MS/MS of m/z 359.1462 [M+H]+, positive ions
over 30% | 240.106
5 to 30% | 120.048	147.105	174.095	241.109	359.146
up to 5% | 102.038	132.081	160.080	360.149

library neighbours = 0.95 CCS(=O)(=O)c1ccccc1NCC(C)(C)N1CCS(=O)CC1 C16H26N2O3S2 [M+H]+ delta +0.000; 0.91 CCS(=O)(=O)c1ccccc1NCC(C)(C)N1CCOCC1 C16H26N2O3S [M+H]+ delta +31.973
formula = C16H26N2O3S2
precursor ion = C16H27N2O3S2+
fragments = 240.106 C12H18NO2S+, 174.095 C8H16NOS+, 160.080 C7H14NOS+, 147.105 C10H13N+, 120.048 C4H10NOS+
smiles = CCS(=O)(=O)c1ccc(NCC(C)(C)N2CCS(=O)CC2)cc1
instrument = Bruker timsTOF Pro 2
collision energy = 20 eV
ccs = 182.7
